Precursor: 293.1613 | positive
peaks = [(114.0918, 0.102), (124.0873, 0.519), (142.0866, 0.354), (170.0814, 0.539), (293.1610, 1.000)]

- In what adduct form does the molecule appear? [M+H]+
- Identify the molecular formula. C14H20N4O3
- Note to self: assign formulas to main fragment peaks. 170.0814 C8H12NO3+; 142.0866 C7H12NO2+; 124.0873 C6H10N3+; 114.0918 C6H12NO+
- Assigned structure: N1(CC(=O)N2CCn3ccnc3C2)CCCCC(O)C1=O
- MS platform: Bruker timsTOF Pro 2
- CE: 20 eV
- Collision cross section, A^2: 163.2
